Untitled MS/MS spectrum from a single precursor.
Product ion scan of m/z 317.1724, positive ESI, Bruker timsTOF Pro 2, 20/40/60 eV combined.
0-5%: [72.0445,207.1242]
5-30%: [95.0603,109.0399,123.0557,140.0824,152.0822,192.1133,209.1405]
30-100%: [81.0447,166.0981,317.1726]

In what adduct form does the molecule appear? [M+H]+
Mass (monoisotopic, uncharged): 316.1648
Ion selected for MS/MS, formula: C15H21N6O2+
Which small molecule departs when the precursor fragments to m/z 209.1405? C5H4N2O
What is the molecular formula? C15H20N6O2
Structure, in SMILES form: COc1cc(C)nc(N2CCN(C(=O)Cn3cccn3)CC2)n1
